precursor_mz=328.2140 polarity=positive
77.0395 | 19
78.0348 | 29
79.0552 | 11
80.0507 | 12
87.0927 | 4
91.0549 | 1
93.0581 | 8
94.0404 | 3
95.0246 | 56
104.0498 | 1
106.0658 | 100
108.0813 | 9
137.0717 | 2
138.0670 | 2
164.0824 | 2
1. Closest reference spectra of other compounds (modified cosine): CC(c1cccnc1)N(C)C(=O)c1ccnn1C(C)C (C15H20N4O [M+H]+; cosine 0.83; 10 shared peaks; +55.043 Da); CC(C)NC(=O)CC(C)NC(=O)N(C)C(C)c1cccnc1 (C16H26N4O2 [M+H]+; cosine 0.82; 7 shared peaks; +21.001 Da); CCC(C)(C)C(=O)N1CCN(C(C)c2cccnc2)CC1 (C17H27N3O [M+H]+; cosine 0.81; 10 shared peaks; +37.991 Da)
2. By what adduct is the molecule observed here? [M+H]+
3. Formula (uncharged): C18H25N5O
4. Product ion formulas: 106.0658 C7H8N+, 95.0246 C4H3N2O+, 78.0348 C5H4N+
5. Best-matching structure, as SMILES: CC(c1cccnc1)N1CCN(C(=O)c2ccnn2C(C)C)CC1
6. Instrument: Bruker timsTOF Pro 2
7. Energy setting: 60 eV
8. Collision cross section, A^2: 184.9
